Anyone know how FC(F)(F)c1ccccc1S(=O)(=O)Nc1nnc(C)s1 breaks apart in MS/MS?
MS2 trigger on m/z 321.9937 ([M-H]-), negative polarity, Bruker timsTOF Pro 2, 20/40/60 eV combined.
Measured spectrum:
321.993(98) [C10H7F3N3O2S2-]  248.995(100)  208.989(10) [C7H4F3O2S-]  185.033(17)  176.999(2)  165.027(3)  161.022(4)  145.027(48) [C7H4F3-]  125.014(3)  113.005(2)
103.968(10)
Ion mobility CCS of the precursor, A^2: 159.6
